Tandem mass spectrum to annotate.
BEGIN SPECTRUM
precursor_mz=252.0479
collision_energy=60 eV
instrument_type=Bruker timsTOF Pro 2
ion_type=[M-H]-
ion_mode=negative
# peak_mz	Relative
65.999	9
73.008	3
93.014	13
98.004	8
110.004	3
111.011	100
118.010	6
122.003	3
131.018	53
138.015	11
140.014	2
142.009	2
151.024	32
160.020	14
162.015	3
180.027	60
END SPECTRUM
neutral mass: 253.0550
precursor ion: C12H8F2NO3-
fragments: 180.027 C9H4F2NO-; 162.015 C9H2F2N-; 160.020 C9H3FNO-; 151.024 C8H3F2N-; 131.018 C8H2FN-
formula: C12H9F2NO3
rdbe: 8
groups: ester; phenol; benzene ring; pyridine; aryl fluoride
smiles: CCOC(=O)c1cnc2c(F)c(F)ccc2c1O
